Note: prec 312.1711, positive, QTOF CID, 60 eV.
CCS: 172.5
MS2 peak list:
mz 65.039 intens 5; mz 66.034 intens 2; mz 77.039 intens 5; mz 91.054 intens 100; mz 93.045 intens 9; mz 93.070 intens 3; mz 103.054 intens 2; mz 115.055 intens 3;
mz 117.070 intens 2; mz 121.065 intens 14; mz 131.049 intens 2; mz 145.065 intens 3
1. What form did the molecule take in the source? [M+H]+
2. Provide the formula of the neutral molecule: C18H21N3O2
3. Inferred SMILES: COc1ccccc1C1(CNC(=O)c2cnc(C)cn2)CCC1
